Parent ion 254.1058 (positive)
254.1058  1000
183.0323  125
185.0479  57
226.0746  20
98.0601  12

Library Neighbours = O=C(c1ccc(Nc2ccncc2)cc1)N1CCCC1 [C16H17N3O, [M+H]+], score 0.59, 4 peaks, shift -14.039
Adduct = [M+H]+
Neutral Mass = 253.0982
Formula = C12H16ClN3O
Fragments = 185.0479 C8H10ClN2O+; 183.0323 C8H8ClN2O+
Groups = amide; pyridine; pyrrolidine; aryl chloride
Smiles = CCNc1ncc(C(=O)N2CCCC2)cc1Cl
Instrument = Orbitrap ID-X
Collision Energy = NCE 20%
